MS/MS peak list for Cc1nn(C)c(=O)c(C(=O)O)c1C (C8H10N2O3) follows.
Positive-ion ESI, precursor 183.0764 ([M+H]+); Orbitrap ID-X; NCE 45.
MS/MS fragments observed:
65.0383;40,
68.0492;35,
80.0491;81,
108.0441;100 C6H6NO+,
136.0390;63 C7H6NO2+,
137.0707;40 C7H9N2O+,
154.0496;86,
183.0763;71 C8H11N2O3+
